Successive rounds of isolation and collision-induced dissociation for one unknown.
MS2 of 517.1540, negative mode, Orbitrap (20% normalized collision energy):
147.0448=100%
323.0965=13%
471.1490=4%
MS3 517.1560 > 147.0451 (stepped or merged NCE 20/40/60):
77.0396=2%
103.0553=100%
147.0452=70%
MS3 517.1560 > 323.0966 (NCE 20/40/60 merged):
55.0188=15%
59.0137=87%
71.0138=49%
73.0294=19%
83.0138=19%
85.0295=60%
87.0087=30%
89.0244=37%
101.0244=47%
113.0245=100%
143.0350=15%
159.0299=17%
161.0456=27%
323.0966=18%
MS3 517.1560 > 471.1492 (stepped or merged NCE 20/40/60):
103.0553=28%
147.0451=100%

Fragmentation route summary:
C22H29O14- -(C13H22O12)-> C9H7O2-
C22H29O14- -(C10H10O4)-> C12H19O10-
C22H29O14- -(CH2O2)-> C21H27O12-
{"adduct": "[M+HCOO]-", "formula": "C21H28O12", "smiles": "O=C(C=Cc1ccccc1)OC1C(CO)OC(CO)(OC2OC(CO)C(O)C(O)C2O)C1O"}
